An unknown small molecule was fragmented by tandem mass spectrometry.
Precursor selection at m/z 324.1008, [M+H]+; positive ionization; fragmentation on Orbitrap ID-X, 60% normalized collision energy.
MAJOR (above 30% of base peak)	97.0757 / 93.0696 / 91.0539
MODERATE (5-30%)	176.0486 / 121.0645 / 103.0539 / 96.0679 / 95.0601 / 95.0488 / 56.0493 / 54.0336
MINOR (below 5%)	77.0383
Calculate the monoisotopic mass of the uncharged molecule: 323.0940
Calculated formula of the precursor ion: C14H18N3O4S+
Assigned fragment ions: 176.0486 C5H10N3O2S+; 121.0645 C8H9O+; 103.0539 C8H7+; 97.0757 C5H9N2+; 96.0679 C5H8N2+; 95.0601 C5H7N2+; 93.0696 C7H9+; 91.0539 C7H7+
Give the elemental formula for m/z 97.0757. C5H9N2+
Fingerprint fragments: 91.0539 = benzyl/tropylium, 77.0383 = phenyl
Identify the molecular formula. C14H17N3O4S
Substructures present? carboxylic acid; sulfonamide; benzene ring; pyrazole
SMILES: Cc1cnn(C)c1S(=O)(=O)NCc1ccccc1CC(=O)O
